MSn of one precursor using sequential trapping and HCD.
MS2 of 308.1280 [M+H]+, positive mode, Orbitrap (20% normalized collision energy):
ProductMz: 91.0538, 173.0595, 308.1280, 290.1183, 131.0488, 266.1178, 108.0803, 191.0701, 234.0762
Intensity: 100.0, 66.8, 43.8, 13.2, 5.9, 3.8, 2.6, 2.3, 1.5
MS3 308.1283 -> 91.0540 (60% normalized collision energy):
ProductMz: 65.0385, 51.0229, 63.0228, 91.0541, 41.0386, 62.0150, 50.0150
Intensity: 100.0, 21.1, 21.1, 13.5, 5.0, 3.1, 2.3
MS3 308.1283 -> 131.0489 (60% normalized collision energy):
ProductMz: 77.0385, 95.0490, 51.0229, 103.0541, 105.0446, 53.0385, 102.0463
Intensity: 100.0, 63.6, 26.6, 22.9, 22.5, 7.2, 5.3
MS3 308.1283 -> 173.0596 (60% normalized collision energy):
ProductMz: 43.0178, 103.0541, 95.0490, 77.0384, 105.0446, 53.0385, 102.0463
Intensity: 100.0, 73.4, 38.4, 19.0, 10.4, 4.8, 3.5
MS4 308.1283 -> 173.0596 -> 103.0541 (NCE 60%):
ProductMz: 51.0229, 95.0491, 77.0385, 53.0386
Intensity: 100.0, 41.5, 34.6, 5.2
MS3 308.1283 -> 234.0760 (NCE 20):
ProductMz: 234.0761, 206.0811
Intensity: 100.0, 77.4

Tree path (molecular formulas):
C19H18NO3+ -(C12H11NO3)-> C7H7+
C19H18NO3+ -(C10H11NO2)-> C9H7O+
C19H18NO3+ -(C8H9NO)-> C11H9O2+ -(C3H2O2)-> C8H7+
Q: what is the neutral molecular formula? C19H17NO3
Putative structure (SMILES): CC(=O)C1=C(O)C(=O)N(Cc2ccccc2)C1c1ccccc1
What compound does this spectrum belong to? 4-acetyl-1-benzyl-3-hydroxy-5-phenyl-1,5-dihydro-2H-pyrrol-2-one
